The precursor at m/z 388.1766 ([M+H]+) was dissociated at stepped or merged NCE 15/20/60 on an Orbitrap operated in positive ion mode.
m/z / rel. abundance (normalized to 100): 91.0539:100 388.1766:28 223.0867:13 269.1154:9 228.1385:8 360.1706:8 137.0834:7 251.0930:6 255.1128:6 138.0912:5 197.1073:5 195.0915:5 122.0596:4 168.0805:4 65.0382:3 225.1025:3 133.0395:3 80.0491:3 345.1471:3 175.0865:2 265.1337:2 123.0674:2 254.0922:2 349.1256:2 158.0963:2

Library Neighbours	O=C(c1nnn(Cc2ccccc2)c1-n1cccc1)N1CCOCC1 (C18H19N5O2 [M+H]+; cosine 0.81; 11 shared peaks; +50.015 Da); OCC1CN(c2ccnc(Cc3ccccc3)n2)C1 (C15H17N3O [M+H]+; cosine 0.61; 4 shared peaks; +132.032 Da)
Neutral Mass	387.1695
Formula	C22H21N5O2
Precursor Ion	C22H22N5O2+
Fragments	251.0930 C14H11N4O+; 138.0912 C8H12NO+; 137.0834 C8H11NO+; 122.0596 C7H8NO+; 91.0539 C7H7+
Diagnostic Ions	91.0539 = benzyl/tropylium
Smiles	COc1ccc(C)cc1NC(=O)c1nnn(Cc2ccccc2)c1-n1cccc1
